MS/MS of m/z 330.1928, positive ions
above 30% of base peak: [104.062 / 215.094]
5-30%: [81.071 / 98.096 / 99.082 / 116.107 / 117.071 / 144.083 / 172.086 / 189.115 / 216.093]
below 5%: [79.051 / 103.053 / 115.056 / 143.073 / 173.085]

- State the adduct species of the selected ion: [M+H]+
- Molecular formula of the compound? C17H23N5O2
- Which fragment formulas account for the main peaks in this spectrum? 215.094 C11H11N4O+; 189.115 C10H13N4+; 172.086 C10H10N3+; 116.107 C6H14NO+; 104.062 C8H8+; 99.082 C6H11O+; 98.096 C6H12N+; 81.071 C6H9+
- What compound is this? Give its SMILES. CC(NC(=O)NCC1(C)CCCO1)c1ccc(-n2ccnn2)cc1
- Exam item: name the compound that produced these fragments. 3-[(2-methyloxolan-2-yl)methyl]-1-{1-[4-(1H-1,2,3-triazol-1-yl)phenyl]ethyl}urea
- Which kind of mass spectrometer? Bruker timsTOF Pro 2
- Collision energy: 40 eV
- CCS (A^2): 181.2
